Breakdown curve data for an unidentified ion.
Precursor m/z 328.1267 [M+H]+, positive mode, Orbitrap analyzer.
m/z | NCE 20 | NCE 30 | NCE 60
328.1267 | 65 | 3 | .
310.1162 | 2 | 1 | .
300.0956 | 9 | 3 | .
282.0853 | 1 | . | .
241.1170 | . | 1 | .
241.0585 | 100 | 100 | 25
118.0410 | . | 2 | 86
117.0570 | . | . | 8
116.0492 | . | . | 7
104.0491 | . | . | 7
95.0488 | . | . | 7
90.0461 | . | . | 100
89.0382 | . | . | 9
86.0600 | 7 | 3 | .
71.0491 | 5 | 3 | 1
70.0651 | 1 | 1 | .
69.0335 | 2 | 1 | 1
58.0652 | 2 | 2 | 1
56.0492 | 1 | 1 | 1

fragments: 241.0585 C11H8F3N2O+
formula: C15H16F3N3O2
smiles: FC(F)(F)Cc1noc(-c2cccc(CNC3CCOC3)c2)n1
